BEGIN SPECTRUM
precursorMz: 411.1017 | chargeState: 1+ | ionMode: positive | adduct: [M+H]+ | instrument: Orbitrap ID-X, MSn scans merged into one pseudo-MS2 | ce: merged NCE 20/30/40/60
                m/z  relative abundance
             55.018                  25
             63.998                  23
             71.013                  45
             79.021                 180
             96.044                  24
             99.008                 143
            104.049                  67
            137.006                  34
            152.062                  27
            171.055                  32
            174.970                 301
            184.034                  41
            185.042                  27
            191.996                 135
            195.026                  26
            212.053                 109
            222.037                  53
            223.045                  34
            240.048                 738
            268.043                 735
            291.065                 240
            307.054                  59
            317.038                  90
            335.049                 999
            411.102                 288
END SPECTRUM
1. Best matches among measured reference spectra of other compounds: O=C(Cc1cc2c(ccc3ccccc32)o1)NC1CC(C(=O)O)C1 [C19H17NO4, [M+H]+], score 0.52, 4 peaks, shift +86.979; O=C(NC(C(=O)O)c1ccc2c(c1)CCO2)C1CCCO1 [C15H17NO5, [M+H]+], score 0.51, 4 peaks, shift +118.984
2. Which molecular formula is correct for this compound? C21H18N2O5S
3. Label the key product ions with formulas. 335.049 C18H11N2O3S+; 268.043 C15H10NO2S+; 240.048 C14H10NOS+
4. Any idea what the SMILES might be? O=c1sc2ccccc2c2c1C(c1cccnc1)C(C(=O)OCCOC)=C(N)O2
